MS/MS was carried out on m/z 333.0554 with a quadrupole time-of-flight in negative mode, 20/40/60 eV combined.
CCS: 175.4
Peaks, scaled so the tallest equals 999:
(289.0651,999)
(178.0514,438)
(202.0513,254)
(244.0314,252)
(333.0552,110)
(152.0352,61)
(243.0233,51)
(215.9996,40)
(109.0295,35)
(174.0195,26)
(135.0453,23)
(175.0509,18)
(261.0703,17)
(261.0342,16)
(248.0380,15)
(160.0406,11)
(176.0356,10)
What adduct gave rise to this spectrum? [M-H]-
What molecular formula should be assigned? C15H14N2O5S
Identify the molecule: 2-{2-[(2,3-dihydro-1,4-benzodioxin-5-yl)formamido]ethyl}-1,3-thiazole-4-carboxylic acid
Canonical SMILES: O=C(O)c1csc(CCNC(=O)c2cccc3c2OCCO3)n1
